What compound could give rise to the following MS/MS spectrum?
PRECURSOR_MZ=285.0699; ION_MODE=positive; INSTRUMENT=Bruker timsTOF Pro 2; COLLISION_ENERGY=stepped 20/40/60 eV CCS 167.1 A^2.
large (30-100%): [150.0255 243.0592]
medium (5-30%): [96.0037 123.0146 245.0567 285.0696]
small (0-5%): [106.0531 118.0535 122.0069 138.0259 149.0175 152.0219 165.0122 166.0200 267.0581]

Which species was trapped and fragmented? [M+H]+
Neutral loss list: C2H2O (ketene) to 243.0592
Best-fit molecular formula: C15H12N2O2S
Compound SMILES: CC(=O)Nc1nc2ccc(Oc3ccccc3)cc2s1
